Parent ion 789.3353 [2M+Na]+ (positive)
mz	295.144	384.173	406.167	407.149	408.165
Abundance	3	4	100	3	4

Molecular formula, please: C23H21N5O. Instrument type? Bruker timsTOF Pro 2. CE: 40 eV. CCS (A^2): 287.5.
